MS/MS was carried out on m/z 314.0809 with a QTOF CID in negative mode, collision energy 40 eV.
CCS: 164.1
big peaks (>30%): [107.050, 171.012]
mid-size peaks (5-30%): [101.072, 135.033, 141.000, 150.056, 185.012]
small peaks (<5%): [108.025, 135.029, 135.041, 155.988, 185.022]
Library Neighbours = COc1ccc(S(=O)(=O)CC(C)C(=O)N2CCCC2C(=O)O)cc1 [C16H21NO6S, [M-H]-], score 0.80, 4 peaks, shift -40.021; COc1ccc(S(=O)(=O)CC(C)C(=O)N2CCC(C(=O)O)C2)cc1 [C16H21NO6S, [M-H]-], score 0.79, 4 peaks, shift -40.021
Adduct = [M-H]-
Formula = C12H17N3O5S
Fragments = 171.012 C7H7O3S-; 135.033 C7H5NO2-; 107.050 C7H7O-
Groups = amide, methoxy, sulfonamide, benzene ring
Smiles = CNC(=O)CN(C)S(=O)(=O)c1ccc(OC)c(C(N)=O)c1
